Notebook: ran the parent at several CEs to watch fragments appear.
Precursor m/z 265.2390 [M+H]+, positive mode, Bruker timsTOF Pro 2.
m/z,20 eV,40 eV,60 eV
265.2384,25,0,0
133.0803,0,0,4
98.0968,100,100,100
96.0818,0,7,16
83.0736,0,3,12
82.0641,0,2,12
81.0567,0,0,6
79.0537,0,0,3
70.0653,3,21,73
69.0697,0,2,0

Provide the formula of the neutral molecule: C15H28N4. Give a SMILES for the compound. CCc1c(NC2CCN(C)CC2)cnn1CC(C)C. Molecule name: N-[5-ethyl-1-(2-methylpropyl)-1H-pyrazol-4-yl]-1-methylpiperidin-4-amine.
